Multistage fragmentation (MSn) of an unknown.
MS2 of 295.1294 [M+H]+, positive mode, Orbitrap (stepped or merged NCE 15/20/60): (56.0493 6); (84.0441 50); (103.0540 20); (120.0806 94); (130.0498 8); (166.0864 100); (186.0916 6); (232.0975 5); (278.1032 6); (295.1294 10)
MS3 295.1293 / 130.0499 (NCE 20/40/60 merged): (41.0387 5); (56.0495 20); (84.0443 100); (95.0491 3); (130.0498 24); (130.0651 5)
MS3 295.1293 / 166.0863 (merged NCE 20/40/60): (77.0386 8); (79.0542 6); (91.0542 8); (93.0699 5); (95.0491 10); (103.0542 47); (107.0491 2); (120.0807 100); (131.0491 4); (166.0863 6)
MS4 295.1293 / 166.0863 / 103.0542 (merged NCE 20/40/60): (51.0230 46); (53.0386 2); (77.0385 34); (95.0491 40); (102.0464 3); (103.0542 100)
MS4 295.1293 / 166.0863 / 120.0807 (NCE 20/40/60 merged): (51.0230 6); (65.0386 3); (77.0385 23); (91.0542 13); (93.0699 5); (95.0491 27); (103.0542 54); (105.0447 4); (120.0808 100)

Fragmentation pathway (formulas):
C14H19N2O5+, minus C9H11NO2 gives C5H8NO3+
C14H19N2O5+, minus C5H7NO3 gives C9H12NO2+, minus CH5NO2 gives C8H7+
C14H19N2O5+, minus C5H7NO3 gives C9H12NO2+, minus CH2O2 gives C8H10N+
formula	C14H18N2O5
smiles	NC(CCC(=O)NC(Cc1ccccc1)C(=O)O)C(=O)O
name	H-gamma-glu-phe-oh
main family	Amaryllidaceae
